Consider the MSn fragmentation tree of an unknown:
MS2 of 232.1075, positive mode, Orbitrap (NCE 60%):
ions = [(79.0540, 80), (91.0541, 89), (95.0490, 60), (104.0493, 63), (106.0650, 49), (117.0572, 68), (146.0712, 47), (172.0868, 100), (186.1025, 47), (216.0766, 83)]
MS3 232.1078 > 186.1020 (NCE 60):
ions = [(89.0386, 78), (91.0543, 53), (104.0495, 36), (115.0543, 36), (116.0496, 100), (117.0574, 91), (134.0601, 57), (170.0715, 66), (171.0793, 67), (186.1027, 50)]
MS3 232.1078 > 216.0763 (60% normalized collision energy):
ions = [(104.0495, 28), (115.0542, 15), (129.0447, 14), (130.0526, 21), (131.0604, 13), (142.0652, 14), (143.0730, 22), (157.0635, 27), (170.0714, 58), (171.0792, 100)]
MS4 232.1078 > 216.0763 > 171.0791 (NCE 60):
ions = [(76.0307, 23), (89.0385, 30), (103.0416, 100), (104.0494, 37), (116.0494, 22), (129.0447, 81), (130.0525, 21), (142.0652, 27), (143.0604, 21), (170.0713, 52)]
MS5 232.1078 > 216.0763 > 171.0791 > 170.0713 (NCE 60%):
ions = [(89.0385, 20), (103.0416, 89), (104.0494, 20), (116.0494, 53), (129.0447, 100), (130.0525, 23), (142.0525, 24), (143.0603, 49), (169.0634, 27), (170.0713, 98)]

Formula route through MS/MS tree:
C12H14N3O2+ -(CH2O2)-> C11H12N3+
C12H14N3O2+ -(CH4)-> C11H10N3O2+ -(CHO2)-> C10H9N3+ -(H)-> C10H8N3+
Question: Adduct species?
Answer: [M+H]+
Question: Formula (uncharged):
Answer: C12H13N3O2
Question: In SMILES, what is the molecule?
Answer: Cc1nn(C)c2nc(C3CC3)cc(C(=O)O)c12
